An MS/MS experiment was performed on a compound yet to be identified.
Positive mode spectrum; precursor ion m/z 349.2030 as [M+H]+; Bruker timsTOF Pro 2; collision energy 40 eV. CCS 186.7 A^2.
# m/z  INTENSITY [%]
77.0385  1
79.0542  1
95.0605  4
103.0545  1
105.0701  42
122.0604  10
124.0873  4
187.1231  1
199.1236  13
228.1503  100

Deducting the [M+H]+ adduct from the precursor gives 349.2030 - 1.0073 = 348.1957 Da.
Of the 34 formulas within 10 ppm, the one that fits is C21H24N4O (+2.0 ppm, RDBE 12).
Main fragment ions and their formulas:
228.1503 C14H18N3+, loss of C7H7NO
199.1236 C13H15N2+, loss of C8H10N2O
124.0873 C6H10N3+, loss of C15H15NO
122.0604 C7H8NO+, loss of C14H17N3
105.0701 C8H9+, loss of C13H16N4O
Fragment-to-structure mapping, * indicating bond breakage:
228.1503 *N1CCc2c(ncn2CCc2ccccc2)C1
124.0873 *N1CCc2c(ncn2*)C1
122.0604 *C(=O)c1[nH]c(C)cc1C
105.0701 *CCc1ccccc1
The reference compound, Cc1cc(C)c(C(=O)N2CCc3c(ncn3CCc3ccccc3)C2)[nH]1, has the formula C21H24N4O.
